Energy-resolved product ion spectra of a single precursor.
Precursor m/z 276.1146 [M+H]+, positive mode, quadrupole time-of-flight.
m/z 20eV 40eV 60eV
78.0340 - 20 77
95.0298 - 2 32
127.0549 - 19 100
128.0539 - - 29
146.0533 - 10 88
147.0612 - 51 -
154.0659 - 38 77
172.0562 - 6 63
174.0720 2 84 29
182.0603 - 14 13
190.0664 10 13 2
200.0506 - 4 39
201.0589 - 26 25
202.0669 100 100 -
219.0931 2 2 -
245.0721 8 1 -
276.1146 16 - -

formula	C14H14FN3O2
smiles	N(C)C(=O)NCc1cccnc1Oc1cccc(F)c1
name	1-{[2-(3-fluorophenoxy)pyridin-3-yl]methyl}-3-methylurea
